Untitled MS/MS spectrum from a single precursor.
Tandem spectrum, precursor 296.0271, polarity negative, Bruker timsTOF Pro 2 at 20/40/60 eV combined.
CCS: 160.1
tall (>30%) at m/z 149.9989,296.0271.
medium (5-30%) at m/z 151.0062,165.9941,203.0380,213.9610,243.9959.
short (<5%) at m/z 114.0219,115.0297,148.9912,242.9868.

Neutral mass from [M-H]-: 296.0271 + 1.0073 = 297.0344 Da.
Formula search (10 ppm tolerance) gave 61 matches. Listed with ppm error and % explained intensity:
C7H9F2N5O4S +0.2 ppm, 100%
C8H13FN3O4PS -1.6 ppm, 100%
C12H12ClN3O2S +1.7 ppm, 100%
C11H12N3O3PS +2.3 ppm, 100%
C10H11N5O2S2 -3.5 ppm, 99%
On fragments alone C12H12ClN3O2S and C7H9F2N5O4S are a draw. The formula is C12H12ClN3O2S (+1.7 ppm, RDBE 8).
Assigned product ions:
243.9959 C8H7ClN3O2S-, loss of C4H4
213.9610 C7H3ClN2O2S-, loss of C5H8N
151.0062 C7H4ClN2-, loss of C5H7NO2S
149.9989 C7H3ClN2-, loss of C5H8NO2S
148.9912 C7H2ClN2-, loss of C5H9NO2S
114.0219 C7H2N2-, loss of C5H9ClNO2S
This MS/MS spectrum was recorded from CC#CCN(C)S(=O)(=O)c1c[nH]c2ncc(Cl)cc12, which has the formula C12H12ClN3O2S.
